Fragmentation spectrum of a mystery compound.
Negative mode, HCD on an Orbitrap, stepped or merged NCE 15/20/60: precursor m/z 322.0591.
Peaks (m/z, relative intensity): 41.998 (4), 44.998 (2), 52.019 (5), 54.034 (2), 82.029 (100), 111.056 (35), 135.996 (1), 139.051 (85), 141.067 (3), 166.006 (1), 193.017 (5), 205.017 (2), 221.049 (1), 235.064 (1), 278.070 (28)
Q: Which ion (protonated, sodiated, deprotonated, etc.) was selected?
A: [M-H]-
Q: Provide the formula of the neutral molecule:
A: C14H14ClN3O4
Q: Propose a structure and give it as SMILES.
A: CN1N=C(C(=O)NC(C(=O)O)c2ccc(Cl)cc2)CCC1=O
